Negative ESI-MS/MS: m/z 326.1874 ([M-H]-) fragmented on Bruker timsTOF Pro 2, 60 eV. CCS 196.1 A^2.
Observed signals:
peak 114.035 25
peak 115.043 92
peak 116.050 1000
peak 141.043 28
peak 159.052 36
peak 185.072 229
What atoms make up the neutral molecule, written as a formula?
C19H25N3O2
What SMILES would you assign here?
O=C(NC1CCN(CC2CCOC2)CC1)c1ccc2[nH]ccc2c1
Proper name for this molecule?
N-{1-[(oxolan-3-yl)methyl]piperidin-4-yl}-1H-indole-5-carboxamide
